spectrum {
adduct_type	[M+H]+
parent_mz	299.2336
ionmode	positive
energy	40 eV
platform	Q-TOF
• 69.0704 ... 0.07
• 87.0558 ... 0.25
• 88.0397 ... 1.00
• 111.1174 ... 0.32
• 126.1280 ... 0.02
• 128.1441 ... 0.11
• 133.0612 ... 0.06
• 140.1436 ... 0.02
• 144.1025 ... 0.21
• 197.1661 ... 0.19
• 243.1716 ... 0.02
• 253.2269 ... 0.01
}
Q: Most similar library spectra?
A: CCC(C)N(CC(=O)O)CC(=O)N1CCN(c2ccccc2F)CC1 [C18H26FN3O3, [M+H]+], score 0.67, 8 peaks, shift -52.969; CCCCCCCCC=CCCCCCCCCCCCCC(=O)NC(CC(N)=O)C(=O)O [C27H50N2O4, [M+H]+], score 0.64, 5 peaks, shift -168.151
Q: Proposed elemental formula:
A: C16H30N2O3
Q: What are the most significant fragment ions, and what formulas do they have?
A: 197.1661 C11H21N2O+, 144.1025 C7H14NO2+, 133.0612 C4H9N2O3+, 128.1441 C8H18N+, 111.1174 C8H15+, 88.0397 C3H6NO2+, 87.0558 C3H7N2O+, 69.0704 C5H9+
Q: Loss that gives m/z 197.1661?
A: C5H10O2
Q: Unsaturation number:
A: 3
Q: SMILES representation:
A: CCC(C)N(CC(=O)O)CC(=O)NC1CCCC(C)C1C
Q: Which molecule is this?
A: 2-[(butan-2-yl)({[(2,3-dimethylcyclohexyl)carbamoyl]methyl})amino]acetic acid
